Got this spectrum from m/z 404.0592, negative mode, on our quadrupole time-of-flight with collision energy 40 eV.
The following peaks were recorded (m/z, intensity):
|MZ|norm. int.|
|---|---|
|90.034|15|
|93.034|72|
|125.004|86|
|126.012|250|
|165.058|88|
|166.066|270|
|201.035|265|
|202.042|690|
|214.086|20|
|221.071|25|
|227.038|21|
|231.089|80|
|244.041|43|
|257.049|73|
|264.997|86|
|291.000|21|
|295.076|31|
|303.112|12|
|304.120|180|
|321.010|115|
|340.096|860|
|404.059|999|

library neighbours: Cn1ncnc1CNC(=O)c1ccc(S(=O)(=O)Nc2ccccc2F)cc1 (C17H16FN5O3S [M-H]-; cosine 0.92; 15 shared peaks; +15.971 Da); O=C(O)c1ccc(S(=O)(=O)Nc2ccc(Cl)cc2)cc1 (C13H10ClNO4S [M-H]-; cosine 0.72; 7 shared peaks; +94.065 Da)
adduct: [M-H]-
neutral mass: 405.0662
formula: C17H16ClN5O3S
fragments: 321.010 C14H10ClN2O3S-; 126.012 C6H5ClN-
smiles: n1cnc(CNC(=O)c2ccc(S(=O)(=O)Nc3ccccc3Cl)cc2)n1C
